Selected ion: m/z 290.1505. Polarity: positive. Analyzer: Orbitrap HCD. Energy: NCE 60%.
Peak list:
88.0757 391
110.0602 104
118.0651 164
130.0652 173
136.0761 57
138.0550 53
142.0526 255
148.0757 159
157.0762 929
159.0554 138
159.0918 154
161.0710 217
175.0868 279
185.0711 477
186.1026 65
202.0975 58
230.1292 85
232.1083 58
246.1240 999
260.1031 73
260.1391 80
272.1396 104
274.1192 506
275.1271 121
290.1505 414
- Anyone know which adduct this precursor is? [M+H]+
- Chemical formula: C15H19N3O3
- Structure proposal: Cc1cc(C(C)O)c2nc(N3CCOCC3)cc(=O)n2c1
